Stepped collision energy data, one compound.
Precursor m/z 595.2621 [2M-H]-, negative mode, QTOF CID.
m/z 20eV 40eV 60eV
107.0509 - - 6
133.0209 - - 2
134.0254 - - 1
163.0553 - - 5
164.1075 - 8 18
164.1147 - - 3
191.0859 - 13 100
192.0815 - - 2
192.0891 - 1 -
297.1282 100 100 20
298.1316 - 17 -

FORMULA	C14H22N2O3S
SMILES	CCN(C)S(=O)(=O)N(Cc1cccc(O)c1)CC1CC1
